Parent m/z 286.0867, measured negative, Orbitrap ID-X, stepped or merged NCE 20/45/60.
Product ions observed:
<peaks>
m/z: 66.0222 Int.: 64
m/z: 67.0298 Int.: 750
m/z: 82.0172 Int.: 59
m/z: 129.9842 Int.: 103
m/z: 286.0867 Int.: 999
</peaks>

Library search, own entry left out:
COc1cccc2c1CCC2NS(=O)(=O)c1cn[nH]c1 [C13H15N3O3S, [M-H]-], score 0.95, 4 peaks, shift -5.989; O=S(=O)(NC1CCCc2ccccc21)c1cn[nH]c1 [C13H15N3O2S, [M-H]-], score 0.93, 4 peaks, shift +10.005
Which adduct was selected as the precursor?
[M-H]-
Formulas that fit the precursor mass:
C11H17N3O4S (0.0 ppm), C14H14ClN5 (+0.7 ppm), C11H23ClFNS2 (-1.6 ppm), C11H14F5NO2 (-1.7 ppm); 17 CHNOPSFCl formulas within 5 ppm
What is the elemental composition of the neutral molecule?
C11H17N3O4S
Neutral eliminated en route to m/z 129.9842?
C8H14NO2
SMILES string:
c1[nH]ncc1S(=O)(=O)NC1CCOC2(CCOC2)C1
